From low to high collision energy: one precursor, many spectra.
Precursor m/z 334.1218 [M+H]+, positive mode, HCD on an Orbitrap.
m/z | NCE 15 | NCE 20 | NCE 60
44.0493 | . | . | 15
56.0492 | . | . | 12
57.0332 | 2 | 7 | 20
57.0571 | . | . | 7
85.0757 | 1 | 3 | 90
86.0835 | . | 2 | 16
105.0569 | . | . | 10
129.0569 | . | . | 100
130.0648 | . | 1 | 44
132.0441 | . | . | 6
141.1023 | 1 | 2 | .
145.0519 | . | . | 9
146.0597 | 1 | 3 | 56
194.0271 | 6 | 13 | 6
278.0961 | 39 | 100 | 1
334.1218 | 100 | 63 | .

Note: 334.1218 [C16H20N3O3S+] is the top peak at low CE, replaced by 129.0569 [C9H7N+] once the energy is high.
Fragments	278.0961 C13H16N3O2S+; 194.0271 C9H8NO2S+; 130.0648 C9H8N+; 129.0569 C9H7N+; 86.0835 C4H10N2+; 85.0757 C4H9N2+; 57.0332 C3H5O+; 56.0492 C3H6N+
Formula	C16H19N3O3S
Smiles	CCC(=O)N1CCN(S(=O)(=O)c2cccc3cnccc23)CC1
